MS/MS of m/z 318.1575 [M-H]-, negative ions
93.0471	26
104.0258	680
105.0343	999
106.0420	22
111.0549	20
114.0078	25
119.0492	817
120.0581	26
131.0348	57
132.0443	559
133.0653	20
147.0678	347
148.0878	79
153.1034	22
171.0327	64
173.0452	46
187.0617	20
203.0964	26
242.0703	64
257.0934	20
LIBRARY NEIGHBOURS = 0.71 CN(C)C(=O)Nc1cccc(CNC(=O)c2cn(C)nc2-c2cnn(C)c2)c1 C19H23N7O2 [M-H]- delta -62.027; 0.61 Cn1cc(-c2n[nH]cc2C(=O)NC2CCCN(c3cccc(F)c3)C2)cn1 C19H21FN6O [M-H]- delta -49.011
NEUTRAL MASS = 319.1644
FORMULA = C15H21N5O3
FRAGMENTS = 242.0703 C11H8N5O2-; 148.0878 C8H10N3-; 147.0678 C7H7N4-
GROUPS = carboxylic acid; amide; pyrazole
SMILES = CCCN(CC(=O)O)C(=O)c1cn(C)nc1-c1cnn(CC)c1
INSTRUMENT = Bruker timsTOF Pro 2
COLLISION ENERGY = 60 eV
CCS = 184.7
